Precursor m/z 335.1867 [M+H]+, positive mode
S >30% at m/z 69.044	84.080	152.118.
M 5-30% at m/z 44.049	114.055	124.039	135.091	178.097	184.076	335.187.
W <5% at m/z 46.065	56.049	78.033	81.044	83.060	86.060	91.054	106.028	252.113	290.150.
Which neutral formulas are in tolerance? C20H22N4O (+0.2 ppm), C12H24ClFN8 (-0.7 ppm), C10H20F2N10O (+1.4 ppm), C14H27ClF4N2 (-1.4 ppm); 17 CHNOPSFCl formulas within 5 ppm. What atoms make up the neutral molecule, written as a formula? C20H22N4O. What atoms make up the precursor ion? C20H23N4O+. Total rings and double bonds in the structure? 12. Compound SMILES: O=C(c1ccc(Cc2ccccc2)[nH]1)N1CCCCC1c1ncc[nH]1. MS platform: Orbitrap ID-X. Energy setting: merged NCE 20/30/60.
